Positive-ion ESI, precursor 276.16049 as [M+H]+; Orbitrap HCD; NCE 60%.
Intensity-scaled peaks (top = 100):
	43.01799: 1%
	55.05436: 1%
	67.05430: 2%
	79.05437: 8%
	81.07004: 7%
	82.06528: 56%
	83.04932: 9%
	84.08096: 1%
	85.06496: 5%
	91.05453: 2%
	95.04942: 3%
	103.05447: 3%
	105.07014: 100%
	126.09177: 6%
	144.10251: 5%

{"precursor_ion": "C16H22NO3+", "formula": "C16H21NO3", "rdbe": "7", "smiles": "OC(=O)CC1CCN(C(=O)Cc2ccccc2C)CC1"}
